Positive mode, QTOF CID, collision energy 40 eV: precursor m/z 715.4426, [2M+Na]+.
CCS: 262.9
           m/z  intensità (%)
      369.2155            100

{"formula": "C20H30N2O3", "precursor_ion": "C40H60N4NaO6+", "fragments": "369.2155 C20H30N2NaO3+"}
